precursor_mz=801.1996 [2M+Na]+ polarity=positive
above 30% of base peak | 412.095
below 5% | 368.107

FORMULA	C18H19N3O5S
INSTRUMENT	Bruker timsTOF Pro 2
COLLISION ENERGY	40 eV
CCS	255.5
